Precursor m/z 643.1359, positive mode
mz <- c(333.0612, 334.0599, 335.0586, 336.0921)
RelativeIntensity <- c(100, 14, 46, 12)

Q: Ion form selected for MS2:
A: [2M+Na]+
Q: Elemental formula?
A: C14H15ClN2O4
Q: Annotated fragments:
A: 333.0612 C14H15ClN2NaO4+
Q: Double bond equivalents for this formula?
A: 8
Q: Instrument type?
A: Bruker timsTOF Pro 2
Q: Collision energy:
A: stepped 20/40/60 eV
Q: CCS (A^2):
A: 240.8
